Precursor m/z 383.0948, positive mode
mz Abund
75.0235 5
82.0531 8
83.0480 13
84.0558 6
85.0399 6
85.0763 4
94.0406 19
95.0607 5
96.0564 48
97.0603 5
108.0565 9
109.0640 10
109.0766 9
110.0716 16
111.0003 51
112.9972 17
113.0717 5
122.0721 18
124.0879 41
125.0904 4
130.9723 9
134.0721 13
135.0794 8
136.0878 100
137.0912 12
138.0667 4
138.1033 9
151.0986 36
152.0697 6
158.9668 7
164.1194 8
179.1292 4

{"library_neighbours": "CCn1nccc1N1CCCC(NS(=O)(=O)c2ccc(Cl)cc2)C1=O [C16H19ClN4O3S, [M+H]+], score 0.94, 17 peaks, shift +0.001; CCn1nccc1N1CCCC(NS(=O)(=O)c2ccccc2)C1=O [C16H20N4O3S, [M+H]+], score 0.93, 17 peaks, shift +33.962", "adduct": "[M+H]+", "candidate_formulas": "C21H18O5S (+0.1 ppm), C16H19ClN4O3S (+2.3 ppm), C16H18F4O4S (+3.5 ppm), C15H16F2N6S2 (+7.7 ppm), C16H15F5O5 (+9.3 ppm); 186 CHNOPSFCl formulas within 10 ppm", "formula": "C16H19ClN4O3S", "precursor_ion": "C16H20ClN4O3S+", "smiles": "CCn1nccc1N1CCCC(NS(=O)(=O)c2cccc(Cl)c2)C1=O", "instrument": "Bruker timsTOF Pro 2", "collision_energy": "60 eV", "ccs": "187.0"}
